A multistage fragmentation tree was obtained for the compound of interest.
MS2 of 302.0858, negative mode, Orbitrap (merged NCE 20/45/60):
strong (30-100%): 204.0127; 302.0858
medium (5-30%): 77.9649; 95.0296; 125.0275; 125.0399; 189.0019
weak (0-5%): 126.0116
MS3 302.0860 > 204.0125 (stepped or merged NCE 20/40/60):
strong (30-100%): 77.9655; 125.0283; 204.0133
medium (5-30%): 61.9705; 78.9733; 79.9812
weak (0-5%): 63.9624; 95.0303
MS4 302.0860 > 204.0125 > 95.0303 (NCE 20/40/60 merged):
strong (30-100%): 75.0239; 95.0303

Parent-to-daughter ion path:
C13H17FNO4S- -(C3H11FO2)-> C10H6NO2S-
- Give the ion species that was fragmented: [M-H]-
- What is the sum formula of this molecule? C13H18FNO4S
- Molecular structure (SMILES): COc1ccc(F)cc1S(=O)(=O)NCC1(O)CCCC1
